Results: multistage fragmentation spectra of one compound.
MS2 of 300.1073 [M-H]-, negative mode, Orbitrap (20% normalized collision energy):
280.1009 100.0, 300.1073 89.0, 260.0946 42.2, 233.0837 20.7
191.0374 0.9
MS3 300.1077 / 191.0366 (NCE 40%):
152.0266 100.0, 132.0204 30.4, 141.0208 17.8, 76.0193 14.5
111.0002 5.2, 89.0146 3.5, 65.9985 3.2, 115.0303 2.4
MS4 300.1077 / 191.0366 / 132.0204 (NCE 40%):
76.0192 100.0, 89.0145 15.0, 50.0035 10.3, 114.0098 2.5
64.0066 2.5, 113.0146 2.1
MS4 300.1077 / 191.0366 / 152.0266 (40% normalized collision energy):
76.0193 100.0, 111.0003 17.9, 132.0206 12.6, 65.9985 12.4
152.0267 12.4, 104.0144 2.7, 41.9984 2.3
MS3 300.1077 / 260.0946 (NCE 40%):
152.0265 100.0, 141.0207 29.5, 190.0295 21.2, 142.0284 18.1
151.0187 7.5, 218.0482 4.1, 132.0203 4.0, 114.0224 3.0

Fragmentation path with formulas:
C12H13F3N5O-, minus F2H2 gives C12H11FN5O-
Formula: C12H14F3N5O
Smiles: Cc1[nH]nc(C(F)(F)F)c1C(=O)Nc1cnn(C(C)C)c1
